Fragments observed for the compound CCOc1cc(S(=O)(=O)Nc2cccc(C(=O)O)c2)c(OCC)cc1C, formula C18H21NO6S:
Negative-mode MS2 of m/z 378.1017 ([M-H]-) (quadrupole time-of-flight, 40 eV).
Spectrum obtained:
strong (>30%): 137.025 212.072 256.062
medium (5-30%): 109.030 136.041 [C7H6NO2-] 184.078 194.061 197.049 276.033 [C13H10NO4S-] 277.041 [C13H11NO4S-] 290.049 [C14H12NO4S-] 320.023 [C14H10NO6S-] 378.101 [C18H20NO6S-]
weak (<5%): 149.061 [C9H9O2-] 195.069 241.038
